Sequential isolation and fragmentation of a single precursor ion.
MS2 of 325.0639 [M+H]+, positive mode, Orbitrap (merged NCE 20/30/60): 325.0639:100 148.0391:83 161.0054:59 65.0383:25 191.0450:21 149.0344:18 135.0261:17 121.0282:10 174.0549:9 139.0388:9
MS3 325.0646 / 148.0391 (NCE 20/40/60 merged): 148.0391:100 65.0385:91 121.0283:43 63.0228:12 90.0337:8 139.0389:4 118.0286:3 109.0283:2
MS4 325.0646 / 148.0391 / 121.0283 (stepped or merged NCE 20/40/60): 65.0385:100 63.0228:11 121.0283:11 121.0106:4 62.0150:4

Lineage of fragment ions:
C17H13N2O3S+, minus C9H7NOS gives C8H6NO2+, minus CHN gives C7H5O2+
Question: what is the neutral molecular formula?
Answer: C17H12N2O3S
Question: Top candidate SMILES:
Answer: O=C(NN=Cc1ccc2c(c1)OCO2)c1csc2ccccc12
Question: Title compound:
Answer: N'-(1,3-benzodioxol-5-ylmethylene)-1-benzothiophene-3-carbohydrazide
